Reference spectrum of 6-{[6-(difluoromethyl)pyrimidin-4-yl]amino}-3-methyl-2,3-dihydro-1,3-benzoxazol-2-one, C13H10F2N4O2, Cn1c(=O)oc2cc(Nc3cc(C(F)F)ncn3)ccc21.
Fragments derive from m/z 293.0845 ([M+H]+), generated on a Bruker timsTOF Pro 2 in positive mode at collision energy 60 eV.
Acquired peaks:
# ProductMz | RA (%)
216.057 | 4.4
201.067 | 5.8
200.062 | 4.1
189.048 | 3.9
188.060 | 6.0
175.053 | 5.6
173.052 | 5.9
162.056 | 5.8
161.051 | 8.6
160.043 | 4.6
148.040 | 17.1
141.045 | 4.1
134.041 | 5.7
92.050 | 100.0
79.019 | 5.4
77.039 | 3.7
